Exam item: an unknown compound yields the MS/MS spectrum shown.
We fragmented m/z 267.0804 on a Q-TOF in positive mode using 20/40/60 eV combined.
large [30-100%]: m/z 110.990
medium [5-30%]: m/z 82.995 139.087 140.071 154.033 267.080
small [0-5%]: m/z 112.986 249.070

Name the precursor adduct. [M+H]+. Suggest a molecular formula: C12H14N2O3S. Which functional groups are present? amide; imide; thiophene. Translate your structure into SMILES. O=C(NCCN1C(=O)CCCC1=O)c1ccsc1.
